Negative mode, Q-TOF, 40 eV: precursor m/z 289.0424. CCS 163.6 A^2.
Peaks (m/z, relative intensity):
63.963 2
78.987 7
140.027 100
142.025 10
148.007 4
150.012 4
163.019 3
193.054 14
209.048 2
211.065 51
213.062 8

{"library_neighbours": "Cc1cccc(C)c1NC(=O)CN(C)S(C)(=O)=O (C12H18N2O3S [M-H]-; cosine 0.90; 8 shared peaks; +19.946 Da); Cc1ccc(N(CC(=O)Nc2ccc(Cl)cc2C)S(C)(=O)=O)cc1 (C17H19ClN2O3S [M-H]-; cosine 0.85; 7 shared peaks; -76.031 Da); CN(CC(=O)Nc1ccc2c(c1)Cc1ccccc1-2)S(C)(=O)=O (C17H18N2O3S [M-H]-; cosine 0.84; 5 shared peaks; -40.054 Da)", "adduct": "[M-H]-", "candidate_formulas": "C8H18O7S2 (+1.0 ppm), C11H15ClN2O3S (+1.7 ppm), C7H8F2N8OS (-4.5 ppm), C11H18Cl2F2S (+7.7 ppm); 60 CHNOPSFCl formulas within 10 ppm", "formula": "C11H15ClN2O3S", "precursor_ion": "C11H14ClN2O3S-", "fragments": "211.065 C10H12ClN2O-, 193.054 C10H10ClN2-, 150.012 C8H5ClN-, 148.007 C4H6NO3S-, 140.027 C7H7ClN-, 78.987 CH3O2S-", "smiles": "CS(=O)(=O)N(C)CC(=O)Nc1ccc(Cl)cc1C", "name": "N-(4-chloro-2-methylphenyl)-2-(N-methylmethanesulfonamido)acetamide"}
